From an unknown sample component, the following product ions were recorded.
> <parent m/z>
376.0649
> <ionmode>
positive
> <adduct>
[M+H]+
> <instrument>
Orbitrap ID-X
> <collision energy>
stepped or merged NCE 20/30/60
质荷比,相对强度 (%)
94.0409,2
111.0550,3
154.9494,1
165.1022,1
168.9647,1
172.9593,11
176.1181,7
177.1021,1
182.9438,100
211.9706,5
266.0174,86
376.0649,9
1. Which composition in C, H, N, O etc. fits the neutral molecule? C17H18BrN3O2
2. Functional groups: amide; benzene ring; pyrrolidine; aryl bromide
3. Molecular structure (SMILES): Cc1ccc(OCC2CCN(C(=O)c3cccc(Br)c3)C2)nn1
